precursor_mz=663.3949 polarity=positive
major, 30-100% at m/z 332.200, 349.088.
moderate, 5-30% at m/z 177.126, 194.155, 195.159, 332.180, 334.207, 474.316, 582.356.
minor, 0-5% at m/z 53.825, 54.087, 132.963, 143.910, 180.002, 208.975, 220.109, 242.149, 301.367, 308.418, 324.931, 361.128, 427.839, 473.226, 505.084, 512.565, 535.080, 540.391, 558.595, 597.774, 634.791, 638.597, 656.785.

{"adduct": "[2M+H]+", "formula": "C15H29N3O3S", "fragments": "332.200 C15H30N3O3S+, 194.155 C12H20NO+, 177.126 C12H17O+", "groups": "sulfonamide, urea", "smiles": "CNS(=O)(=O)CCNC(=O)N1CCCC2(CCCCC2)CC1", "instrument": "Bruker timsTOF Pro 2", "collision_energy": "stepped 20/40/60 eV", "ccs": "247.1"}
